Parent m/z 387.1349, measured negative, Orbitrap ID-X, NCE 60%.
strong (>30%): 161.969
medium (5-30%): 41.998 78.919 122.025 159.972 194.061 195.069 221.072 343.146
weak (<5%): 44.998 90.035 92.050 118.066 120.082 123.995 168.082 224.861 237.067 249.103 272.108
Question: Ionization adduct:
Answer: [M-H]-
Question: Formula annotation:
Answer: C23H20N2O4
Question: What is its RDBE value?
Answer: 15
Question: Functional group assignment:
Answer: carboxylic acid, amide, benzene ring
Question: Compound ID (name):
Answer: 2-({3-[(ETHYLANILINO)CARBONYL]ANILINO}CARBONYL)-BENZOIC ACID
Question: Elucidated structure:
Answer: CCN(C(=O)c1cccc(NC(=O)c2ccccc2C(=O)O)c1)c1ccccc1
